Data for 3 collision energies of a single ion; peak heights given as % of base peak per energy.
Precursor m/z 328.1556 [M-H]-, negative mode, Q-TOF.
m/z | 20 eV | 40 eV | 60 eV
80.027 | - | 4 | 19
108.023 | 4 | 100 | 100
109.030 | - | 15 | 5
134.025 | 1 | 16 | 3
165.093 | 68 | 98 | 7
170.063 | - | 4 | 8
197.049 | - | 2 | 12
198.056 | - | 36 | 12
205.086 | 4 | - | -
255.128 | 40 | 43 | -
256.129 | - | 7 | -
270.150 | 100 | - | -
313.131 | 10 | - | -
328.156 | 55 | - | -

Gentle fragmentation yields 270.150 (C17H20NO2-) as the main ion, while stronger fragmentation makes 108.023 (C6H4O2-) the main ion.
formula	C19H23NO4
smiles	COc1ccc(NC(=O)COc2cccc(OCC(C)C)c2)cc1
